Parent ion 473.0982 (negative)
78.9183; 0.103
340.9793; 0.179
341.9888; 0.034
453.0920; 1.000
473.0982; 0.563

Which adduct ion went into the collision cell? [M-H]-. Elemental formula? C22H24BrFN4O2. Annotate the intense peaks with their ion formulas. 453.0920 C22H22BrN4O2-; 341.9888 C15H9BrN3O2-; 340.9793 C15H8BrN3O2-; 78.9183 Br-. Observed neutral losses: FH (hydrogen fluoride) to 453.0920. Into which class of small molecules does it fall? Benzodiazines. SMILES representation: COc1cc2c(Nc3ccc(Br)cc3F)ncnc2cc1OCC1CCN(C)CC1. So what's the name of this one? Vandetanib. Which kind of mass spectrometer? Orbitrap ID-X. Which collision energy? 20% (normalized).
